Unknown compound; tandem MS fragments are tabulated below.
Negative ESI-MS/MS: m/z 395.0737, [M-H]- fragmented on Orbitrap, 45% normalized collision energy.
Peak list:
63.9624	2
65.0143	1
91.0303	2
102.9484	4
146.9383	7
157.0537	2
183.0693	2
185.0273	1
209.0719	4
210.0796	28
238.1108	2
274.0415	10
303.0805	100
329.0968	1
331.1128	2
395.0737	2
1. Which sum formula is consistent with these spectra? C17H20N2O5S2
2. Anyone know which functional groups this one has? aniline nitrogen; sulfonamide; benzene ring
3. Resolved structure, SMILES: C(C)Oc1ccc(S(=O)(=O)Nc2cccc(N3CCCS3(=O)=O)c2)cc1
